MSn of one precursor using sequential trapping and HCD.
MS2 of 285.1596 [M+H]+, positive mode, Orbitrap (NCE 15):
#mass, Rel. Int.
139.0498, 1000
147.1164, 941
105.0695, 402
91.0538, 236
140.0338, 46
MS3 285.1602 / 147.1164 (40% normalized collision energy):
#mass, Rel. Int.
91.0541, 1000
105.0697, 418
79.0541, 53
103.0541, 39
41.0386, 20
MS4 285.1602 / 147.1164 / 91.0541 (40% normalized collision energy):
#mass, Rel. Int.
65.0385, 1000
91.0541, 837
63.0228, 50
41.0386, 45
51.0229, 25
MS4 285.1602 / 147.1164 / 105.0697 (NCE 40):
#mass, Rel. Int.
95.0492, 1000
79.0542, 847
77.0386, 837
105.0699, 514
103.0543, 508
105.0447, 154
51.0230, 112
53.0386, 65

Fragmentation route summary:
C17H21N2O2+, minus C6H6N2O2 gives C11H15+, minus C4H8 gives C7H7+
C17H21N2O2+, minus C6H6N2O2 gives C11H15+, minus C3H6 gives C8H9+
Formula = C17H20N2O2
Name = N-(2,2-dimethyl-1-phenylpropyl)-6-oxo-1,6-dihydropyridine-2-carboxamide
Smiles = CC(C)(C)C(NC(=O)c1cccc(=O)[nH]1)c1ccccc1
